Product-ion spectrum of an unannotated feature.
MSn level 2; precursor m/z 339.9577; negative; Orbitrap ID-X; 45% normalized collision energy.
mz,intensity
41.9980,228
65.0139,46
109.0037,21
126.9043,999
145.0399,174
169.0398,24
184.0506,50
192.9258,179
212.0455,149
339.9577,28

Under [M-H]-, neutral M equals 339.9577 + 1.0073 = 340.9650 Da.
The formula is C11H8IN3O2 (-3.4 ppm, RDBE 9).
Fragment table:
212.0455 C11H6N3O2-, loss of hydrogen iodide (HI)
192.9258 C3H2IN2-, loss of C8H5NO2
184.0506 C10H6N3O-, loss of CHIO
126.9043 I-, loss of C11H7N3O2; iodide
65.0139 C3HN2-, loss of C8H6INO2
41.9980 CNO-, loss of C10H7IN2O; cyanate
The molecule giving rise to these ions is O=C(Nc1[nH]c(=O)ncc1I)c1ccccc1 (C11H8IN3O2).
